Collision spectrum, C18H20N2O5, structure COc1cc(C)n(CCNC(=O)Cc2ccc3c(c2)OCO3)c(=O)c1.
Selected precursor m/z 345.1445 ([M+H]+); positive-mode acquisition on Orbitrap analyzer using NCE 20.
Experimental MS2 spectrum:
strong (>30%): 206.0812 [C11H12NO3+]
medium (5-30%): 345.1445 [C18H21N2O5+] 183.1129 [C9H15N2O2+] 166.0863 [C9H12NO2+] 140.0705 [C7H10NO2+]
